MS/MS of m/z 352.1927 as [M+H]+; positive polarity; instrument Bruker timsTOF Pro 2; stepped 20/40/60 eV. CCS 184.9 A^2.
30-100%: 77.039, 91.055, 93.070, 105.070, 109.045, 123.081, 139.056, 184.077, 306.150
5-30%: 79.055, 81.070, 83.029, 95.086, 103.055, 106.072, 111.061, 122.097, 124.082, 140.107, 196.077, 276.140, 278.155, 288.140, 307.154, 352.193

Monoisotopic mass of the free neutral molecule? 351.1846
Precursor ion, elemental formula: C19H27FNO4+
Key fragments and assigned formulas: 306.150 C17H21FNO3+; 184.077 C9H11FNO2+; 139.056 C8H8FO+; 123.081 C8H11O+; 105.070 C8H9+
Calculated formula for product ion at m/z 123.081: C8H11O+
Neutral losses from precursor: C2H6O (ethanol) to 306.150
Class-specific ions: 109.045 = fluorobenzyl
So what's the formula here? C19H26FNO4
Rings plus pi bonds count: 7
Functional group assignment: amide, benzene ring, aryl fluoride
What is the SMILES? C1COCCC12C(NC(=O)COc1cc(C)ccc1F)CC2OCC
